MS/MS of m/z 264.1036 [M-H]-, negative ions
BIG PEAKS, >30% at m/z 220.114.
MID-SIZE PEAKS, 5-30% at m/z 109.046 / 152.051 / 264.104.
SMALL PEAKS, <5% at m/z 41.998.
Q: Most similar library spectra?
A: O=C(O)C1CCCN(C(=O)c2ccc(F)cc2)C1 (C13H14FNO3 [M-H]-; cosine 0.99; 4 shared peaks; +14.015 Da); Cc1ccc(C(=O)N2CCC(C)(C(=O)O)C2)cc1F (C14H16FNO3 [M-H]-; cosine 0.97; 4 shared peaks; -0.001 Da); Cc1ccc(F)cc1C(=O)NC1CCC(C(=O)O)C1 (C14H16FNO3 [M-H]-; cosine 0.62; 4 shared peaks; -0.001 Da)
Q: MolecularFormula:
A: C14H16FNO3
Q: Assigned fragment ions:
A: 220.114 C13H15FNO-, 152.051 C8H7FNO-, 109.046 C7H6F-, 41.998 CNO-
Q: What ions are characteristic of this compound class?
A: 41.998 = cyanate
Q: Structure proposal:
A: C(=O)(c1ccc(F)c(C)c1)N1CCCC(C(=O)O)C1
Q: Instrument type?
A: Orbitrap ID-X
Q: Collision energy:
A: NCE 30%
